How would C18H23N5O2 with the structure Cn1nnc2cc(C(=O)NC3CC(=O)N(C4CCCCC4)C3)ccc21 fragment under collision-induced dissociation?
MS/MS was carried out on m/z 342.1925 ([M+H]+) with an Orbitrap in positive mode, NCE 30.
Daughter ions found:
|peak|Product m/z|RelativeIntensity|
|-----|-----|-----|
|1|84.045|26|
|2|160.051|17|
|3|166.123|100|
|4|177.077|16|
